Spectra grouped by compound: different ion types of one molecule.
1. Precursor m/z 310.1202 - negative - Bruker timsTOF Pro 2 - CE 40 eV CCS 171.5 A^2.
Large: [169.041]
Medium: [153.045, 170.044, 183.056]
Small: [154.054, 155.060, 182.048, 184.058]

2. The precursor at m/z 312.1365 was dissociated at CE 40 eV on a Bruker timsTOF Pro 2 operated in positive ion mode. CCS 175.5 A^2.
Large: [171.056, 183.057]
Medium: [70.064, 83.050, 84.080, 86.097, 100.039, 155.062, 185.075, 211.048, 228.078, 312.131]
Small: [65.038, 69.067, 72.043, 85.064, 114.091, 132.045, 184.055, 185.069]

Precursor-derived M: 311.1275 from 310.1202 as [M-H]-; 311.1292 from 312.1365 as [M+H]+.
FORMULA	C17H17N3O3
FRAGMENTS	from the [M-H]- precursor, 183.056 C11H7N2O-; 182.048 C11H6N2O-; 169.041 C10H5N2O-; 153.045 C10H5N2-
NAME	2-(3-cyano-4-oxo-1,4-dihydroquinolin-1-yl)-N-[(oxolan-2-yl)methyl]acetamide
SMILES	c12ccccc1c(=O)c(C#N)cn2CC(=O)NCC1CCCO1
